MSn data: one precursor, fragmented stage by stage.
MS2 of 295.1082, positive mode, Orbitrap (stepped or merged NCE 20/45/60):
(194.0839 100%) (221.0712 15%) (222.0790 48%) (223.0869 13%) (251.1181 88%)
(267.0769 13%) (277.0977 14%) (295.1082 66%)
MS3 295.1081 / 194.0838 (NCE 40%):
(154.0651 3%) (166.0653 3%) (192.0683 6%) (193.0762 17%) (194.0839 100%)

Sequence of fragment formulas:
C17H15N2O3+, minus C4H5O3 gives C13H10N2+
Precursor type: [M+H]+
Identify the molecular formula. C17H14N2O3
Inferred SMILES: c1cnccc1-c1ccc2c(=O)c(C(=O)O)cn(CC)c2c1
What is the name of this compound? Rosoxacin
